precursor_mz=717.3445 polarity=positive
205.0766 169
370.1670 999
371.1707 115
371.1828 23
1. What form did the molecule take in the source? [2M+Na]+
2. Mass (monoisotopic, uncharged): 347.1780
3. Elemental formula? C17H25N5OS
4. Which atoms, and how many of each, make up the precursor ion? C34H50N10NaO2S2+
5. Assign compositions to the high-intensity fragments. 370.1670 C17H25N5NaOS+; 205.0766 C9H14N2NaS+
6. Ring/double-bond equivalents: 8
7. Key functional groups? tertiary amine; urea; thiophene; pyrazole
8. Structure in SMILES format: CC(C)(C)n1cc(NC(=O)NCCN2CCc3sccc3C2)cn1
9. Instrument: Bruker timsTOF Pro 2
10. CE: 20/40/60 eV combined
11. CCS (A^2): 269.1
